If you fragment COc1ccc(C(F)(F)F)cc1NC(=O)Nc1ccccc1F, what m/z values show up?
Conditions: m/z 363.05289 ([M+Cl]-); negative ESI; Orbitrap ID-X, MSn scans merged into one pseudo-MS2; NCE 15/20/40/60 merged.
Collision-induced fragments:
{"Mz": [327.07515, 190.04824, 175.02490, 155.01882, 154.01106, 135.01268, 110.04106, 107.01777, 90.03485, 87.01146], "relInt": [39, 58, 100, 3, 2, 3, 71, 3, 5, 11], "ann": ["C15H11F4N2O2-", "C8H7F3NO-", "", "", "C7H2F2NO-", "", "C6H5FN-", "", "C6H4N-", ""]}
